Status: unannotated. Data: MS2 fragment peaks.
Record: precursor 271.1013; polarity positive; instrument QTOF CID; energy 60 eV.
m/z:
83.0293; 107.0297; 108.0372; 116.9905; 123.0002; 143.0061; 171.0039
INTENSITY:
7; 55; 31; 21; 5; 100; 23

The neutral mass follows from [M+H]+ as 271.1013 - 1.0073 = 270.0940 Da.
Accurate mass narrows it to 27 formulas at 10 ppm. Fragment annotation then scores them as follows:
C13H16ClFN2O +1.9 ppm, 90%
C12H16FN2O2P +2.5 ppm, 90%
C11H12F2N4O2 +4.4 ppm, 82%
C6H13ClF2N8 +7.6 ppm, 90%
Spectrum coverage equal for C13H16ClFN2O and C6H13ClF2N8. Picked C13H16ClFN2O, +1.9 ppm, RDBE 6.
Explained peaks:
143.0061 C7H5ClF+, loss of C6H12N2O
108.0372 C7H5F+, loss of C6H12ClN2O
107.0297 C7H4F+, loss of C6H13ClN2O
Suggested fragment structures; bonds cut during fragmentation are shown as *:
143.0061 *c1cc(C)c(F)cc1Cl
108.0372 *c1cc(C)c(F)cc1*
107.0297 *c1cc(C)c(F)cc1*
The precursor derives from 1-[1-(2-chloro-4-fluoro-5-methylbenzoyl)pyrrolidin-3-yl]methanamine (C13H16ClFN2O), SMILES Cc1cc(C(=O)N2CCC(CN)C2)c(Cl)cc1F.
